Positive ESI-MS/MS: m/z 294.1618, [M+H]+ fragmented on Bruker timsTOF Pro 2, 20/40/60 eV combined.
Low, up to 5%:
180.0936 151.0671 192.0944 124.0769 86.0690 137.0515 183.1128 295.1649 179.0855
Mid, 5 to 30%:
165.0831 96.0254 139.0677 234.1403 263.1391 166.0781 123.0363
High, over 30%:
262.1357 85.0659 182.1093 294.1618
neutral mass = 293.1540
precursor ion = C15H21FN3O2+
fragments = 262.1357 C14H17FN3O+, 234.1403 C13H17FN3+, 182.1093 C9H13FN3+, 166.0781 C8H9FN3+, 165.0831 C9H10FN2+, 139.0677 C7H8FN2+, 96.0254 C5H3FN+, 85.0659 C5H9O+
neutral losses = CH4O (methanol) to 262.1357
formula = C15H20FN3O2
rdbe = 7
groups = amide, methoxy, aniline nitrogen, pyridine, piperazine, aryl fluoride
smiles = COC1(C(=O)N2CCN(c3cccc(F)n3)CC2)CCC1
